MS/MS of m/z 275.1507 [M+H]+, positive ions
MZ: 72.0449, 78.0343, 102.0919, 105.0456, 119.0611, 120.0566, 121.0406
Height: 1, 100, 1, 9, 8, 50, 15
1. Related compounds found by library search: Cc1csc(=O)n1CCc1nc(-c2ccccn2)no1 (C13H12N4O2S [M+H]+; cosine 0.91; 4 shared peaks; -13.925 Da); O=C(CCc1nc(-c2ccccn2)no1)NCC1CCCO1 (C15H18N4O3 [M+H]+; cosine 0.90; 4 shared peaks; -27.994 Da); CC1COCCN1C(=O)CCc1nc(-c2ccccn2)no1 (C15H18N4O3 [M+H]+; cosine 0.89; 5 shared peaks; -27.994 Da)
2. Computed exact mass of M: 274.1430
3. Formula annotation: C14H18N4O2
4. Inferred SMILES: C(C)(C)(C)C(=O)NCCc1nc(-c2ccccn2)no1
5. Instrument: Bruker timsTOF Pro 2
6. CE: 60 eV
7. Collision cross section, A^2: 159.2
